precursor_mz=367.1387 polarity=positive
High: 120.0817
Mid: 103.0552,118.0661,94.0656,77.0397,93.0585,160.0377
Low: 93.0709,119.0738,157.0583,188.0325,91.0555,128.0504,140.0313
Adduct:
[M+H]+
Exact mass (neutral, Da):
366.1304
Formula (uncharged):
C17H17F3N4O2
Proposed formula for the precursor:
C17H18F3N4O2+
Putative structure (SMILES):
Cc1nc(C(F)(F)F)ccc1C(=O)NC(C)c1ccc(NC(N)=O)cc1
Which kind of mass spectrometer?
Bruker timsTOF Pro 2
Which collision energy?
60 eV
Collision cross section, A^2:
169.1
